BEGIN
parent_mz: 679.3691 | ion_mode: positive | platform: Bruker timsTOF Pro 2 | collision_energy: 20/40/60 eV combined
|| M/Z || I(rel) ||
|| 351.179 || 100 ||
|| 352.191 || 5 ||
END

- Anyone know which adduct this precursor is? [2M+Na]+
- Monoisotopic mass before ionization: 328.1899
- Anyone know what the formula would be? C18H24N4O2
- Top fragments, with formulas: 351.179 C18H24N4NaO2+
